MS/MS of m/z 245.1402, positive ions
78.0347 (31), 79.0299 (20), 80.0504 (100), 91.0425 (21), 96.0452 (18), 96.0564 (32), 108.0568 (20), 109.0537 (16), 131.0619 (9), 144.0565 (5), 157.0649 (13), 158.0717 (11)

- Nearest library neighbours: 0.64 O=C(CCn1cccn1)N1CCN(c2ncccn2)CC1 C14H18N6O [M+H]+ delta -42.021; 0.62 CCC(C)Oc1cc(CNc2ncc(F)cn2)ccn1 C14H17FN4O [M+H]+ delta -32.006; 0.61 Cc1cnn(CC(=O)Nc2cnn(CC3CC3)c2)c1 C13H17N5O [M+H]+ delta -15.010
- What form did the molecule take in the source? [M+H]+
- Best-fit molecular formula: C13H16N4O
- Seeing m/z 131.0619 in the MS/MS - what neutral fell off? C5H10N2O
- Please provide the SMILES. CC(C)Oc1cc(CNc2ncccn2)ccn1
- MS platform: Bruker timsTOF Pro 2
- Energy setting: 60 eV
- CCS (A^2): 156.7
